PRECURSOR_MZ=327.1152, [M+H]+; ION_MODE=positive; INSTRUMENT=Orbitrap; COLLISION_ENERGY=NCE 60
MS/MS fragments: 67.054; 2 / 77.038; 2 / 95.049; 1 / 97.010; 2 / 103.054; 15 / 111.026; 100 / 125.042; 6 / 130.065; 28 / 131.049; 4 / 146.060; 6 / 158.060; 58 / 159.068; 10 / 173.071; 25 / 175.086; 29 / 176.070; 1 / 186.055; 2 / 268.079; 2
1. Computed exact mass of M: 326.1089
2. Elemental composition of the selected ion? C18H19N2O2S+
3. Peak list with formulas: 175.086 C10H11N2O+, 173.071 C10H9N2O+, 159.068 C10H9NO+, 158.060 C10H8NO+, 146.060 C9H8NO+, 130.065 C9H8N+, 125.042 C7H9S+, 111.026 C6H7S+
4. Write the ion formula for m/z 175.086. C10H11N2O+
5. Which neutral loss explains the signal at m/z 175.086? C8H8OS
6. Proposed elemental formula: C18H18N2O2S
7. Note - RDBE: 11
8. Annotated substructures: amide; pyridine; furan; thiophene
9. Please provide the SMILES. Cc1ccsc1CCC(=O)NCc1cncc(-c2ccoc2)c1
